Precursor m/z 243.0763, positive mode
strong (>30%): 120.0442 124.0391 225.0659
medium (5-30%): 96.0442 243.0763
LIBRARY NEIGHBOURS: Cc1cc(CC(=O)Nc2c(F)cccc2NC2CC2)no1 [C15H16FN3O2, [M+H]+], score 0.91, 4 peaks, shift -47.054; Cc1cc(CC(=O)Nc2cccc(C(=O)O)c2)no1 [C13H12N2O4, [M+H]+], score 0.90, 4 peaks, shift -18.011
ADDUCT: [M+H]+
FORMULA: C13H10N2O3
SMILES: O=C(O)c1ccc(NC(=O)c2ccccn2)cc1
NAME: 4-(pyridine-2-amido)benzoic acid
INSTRUMENT: Orbitrap ID-X
COLLISION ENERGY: NCE 20%
